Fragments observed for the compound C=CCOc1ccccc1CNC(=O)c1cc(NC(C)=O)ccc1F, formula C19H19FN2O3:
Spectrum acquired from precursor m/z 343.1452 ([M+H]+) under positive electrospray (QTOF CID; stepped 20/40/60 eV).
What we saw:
91.054:100 107.049:13 110.040:6 119.086:14 129.070:4 132.058:7 147.081:61 180.046:35
